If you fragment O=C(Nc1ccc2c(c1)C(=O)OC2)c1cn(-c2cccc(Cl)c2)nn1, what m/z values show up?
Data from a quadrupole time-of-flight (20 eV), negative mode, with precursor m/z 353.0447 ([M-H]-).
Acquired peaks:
>30%: [150.0118 172.0404 281.0483 325.0393]
5-30%: [148.0401 [C8H6NO2-] 253.0545 128.0499]
<5%: [178.0164 [C8H5ClN3-] 104.0508 [C7H6N-]]
CCS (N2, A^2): 187.0
